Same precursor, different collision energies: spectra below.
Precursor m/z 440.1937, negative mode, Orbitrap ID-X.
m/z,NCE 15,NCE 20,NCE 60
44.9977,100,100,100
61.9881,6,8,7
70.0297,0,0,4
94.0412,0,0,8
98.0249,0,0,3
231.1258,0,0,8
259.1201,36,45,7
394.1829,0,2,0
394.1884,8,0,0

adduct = [M+HCOO]-
fragments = 259.1201 C13H15N4O2-
formula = C21H25N5O3
smiles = COc1ccccc1N1CC(C(=O)NC2CCCN(c3ncccn3)C2)CC1=O
